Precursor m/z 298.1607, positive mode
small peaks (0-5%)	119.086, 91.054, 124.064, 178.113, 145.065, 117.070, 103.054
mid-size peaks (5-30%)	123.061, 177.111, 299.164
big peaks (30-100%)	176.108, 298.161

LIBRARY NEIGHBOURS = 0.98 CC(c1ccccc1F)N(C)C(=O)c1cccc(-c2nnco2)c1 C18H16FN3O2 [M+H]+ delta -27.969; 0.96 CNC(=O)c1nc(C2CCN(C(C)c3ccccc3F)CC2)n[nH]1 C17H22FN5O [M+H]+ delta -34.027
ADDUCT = [M+H-NH3]+
NEUTRAL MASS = 314.1794
FORMULA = C19H23FN2O
FRAGMENTS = 176.108 C11H14NO+, 123.061 C8H8F+, 119.086 C9H11+
GROUPS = amide, primary amine, benzene ring, aryl fluoride
SMILES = O=C(CCC(N)c1ccccc1)N(C)C(C)c1ccccc1F
INSTRUMENT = Bruker timsTOF Pro 2
COLLISION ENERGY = 20 eV
CCS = 168.8
